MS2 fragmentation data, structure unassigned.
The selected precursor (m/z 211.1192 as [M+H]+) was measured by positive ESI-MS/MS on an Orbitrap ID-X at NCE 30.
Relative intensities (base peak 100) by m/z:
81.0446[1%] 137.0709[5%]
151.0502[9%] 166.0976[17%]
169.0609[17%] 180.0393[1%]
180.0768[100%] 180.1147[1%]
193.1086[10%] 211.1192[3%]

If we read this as [M+H]+, the neutral should be 211.1192 - 1.0073 = 210.1119 Da.
2 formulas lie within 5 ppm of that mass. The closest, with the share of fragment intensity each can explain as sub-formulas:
C9H14N4O2 +1.2 ppm, 89%
C6H15FN4O3 -4.3 ppm, 0%
The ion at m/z 180.0768 discriminates the candidates: C9H14N4O2 gives C8H10N3O2+, while C6H15FN4O3 offers no subformula.
Most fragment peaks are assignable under C9H14N4O2, so it is kept (+1.2 ppm, RDBE 5).
My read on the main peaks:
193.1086 C9H13N4O+, loss of water (H2O)
180.0768 C8H10N3O2+, loss of methylamine (CH5N)
151.0502 C7H7N2O2+, loss of C2H8N2
137.0709 C7H9N2O+, loss of C2H6N2O
Rough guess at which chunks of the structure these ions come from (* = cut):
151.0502 *C(=O)c1ncn(CC)c1C(*)=O
Identified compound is Etimizol; C9H14N4O2; CCn1cnc(C(=O)NC)c1C(=O)NC
Which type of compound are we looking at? Organic acids and derivatives > Carboxylic acids and derivatives > Carboxylic acid derivatives
